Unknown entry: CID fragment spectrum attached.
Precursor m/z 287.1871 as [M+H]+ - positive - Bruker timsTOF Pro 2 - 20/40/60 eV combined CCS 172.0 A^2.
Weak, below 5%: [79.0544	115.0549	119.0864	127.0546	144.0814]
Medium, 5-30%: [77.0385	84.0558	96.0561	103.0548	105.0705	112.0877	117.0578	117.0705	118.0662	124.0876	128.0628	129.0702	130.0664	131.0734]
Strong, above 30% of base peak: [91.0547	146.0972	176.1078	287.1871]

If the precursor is [M+H]+, then M = 287.1871 - 1.0073 = 286.1798 Da.
Exam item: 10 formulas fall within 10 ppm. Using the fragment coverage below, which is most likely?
C8H24ClFN8 +0.6 ppm, 29%
C16H22N4O +1.6 ppm, 100%
C13H23FN4O2 -2.4 ppm, 47%
C14H27N2O2P -4.2 ppm, 26%
C9H19FN10 +7.0 ppm, 96%
Note: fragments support C16H22N4O best. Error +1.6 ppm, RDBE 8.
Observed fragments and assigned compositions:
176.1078 C11H14NO+, loss of C5H9N3
146.0972 C10H12N+, loss of C6H11N3O
124.0876 C6H10N3+, loss of C10H13NO
112.0877 C5H10N3+, loss of C11H13NO
105.0705 C8H9+, loss of C8H14N4O
91.0547 C7H7+, loss of C9H16N4O; benzyl/tropylium
84.0558 C3H6N3+, loss of C13H17NO
Annotation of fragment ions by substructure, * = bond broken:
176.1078 *CN1CCOC(c2ccccc2)C1
124.0876 *Cc1c(C)nnn1CC
112.0877 *c1c(C)nnn1CC
105.0705 *CC(*)c1ccccc1
The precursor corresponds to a C16H22N4O species with structure CCn1nnc(C)c1CN1CCOC(c2ccccc2)C1.
